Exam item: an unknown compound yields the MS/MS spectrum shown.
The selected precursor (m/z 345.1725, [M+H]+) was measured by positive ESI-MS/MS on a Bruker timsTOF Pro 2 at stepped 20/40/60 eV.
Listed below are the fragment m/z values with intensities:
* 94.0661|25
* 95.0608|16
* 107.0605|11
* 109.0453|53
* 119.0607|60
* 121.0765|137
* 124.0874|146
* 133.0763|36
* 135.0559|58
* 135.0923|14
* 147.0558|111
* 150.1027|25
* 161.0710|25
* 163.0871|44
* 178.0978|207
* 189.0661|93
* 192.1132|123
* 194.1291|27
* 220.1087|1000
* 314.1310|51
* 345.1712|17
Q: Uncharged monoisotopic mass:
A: 344.1649
Q: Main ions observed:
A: 220.1087 C11H14N3O2+; 192.1132 C10H14N3O+; 189.0661 C10H9N2O2+; 178.0978 C9H12N3O+; 147.0558 C8H7N2O+; 124.0874 C6H10N3+; 121.0765 C7H9N2+; 119.0607 C7H7N2+
Q: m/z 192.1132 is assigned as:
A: C10H14N3O+
Q: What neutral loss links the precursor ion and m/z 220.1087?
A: C7H8FN
Q: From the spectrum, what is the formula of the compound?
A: C18H21FN4O2
Q: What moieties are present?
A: amide; lactam; benzene ring; pyrazole; aryl fluoride
Q: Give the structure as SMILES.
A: CN1C(=O)CCC(C(=O)NCc2cccc(F)c2)C1c1cnn(C)c1
